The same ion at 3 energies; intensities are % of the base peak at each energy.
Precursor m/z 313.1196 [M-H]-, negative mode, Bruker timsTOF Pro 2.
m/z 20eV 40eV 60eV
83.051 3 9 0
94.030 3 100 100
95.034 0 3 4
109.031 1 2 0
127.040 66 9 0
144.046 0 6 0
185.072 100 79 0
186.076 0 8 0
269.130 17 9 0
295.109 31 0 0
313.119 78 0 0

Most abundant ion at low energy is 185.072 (C11H9N2O-); at high energy it is 94.030 (C5H4NO-).
{"formula": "C17H18N2O4", "smiles": "CC(C)(CC(=O)Nc1cccc(Oc2ccccn2)c1)C(=O)O"}
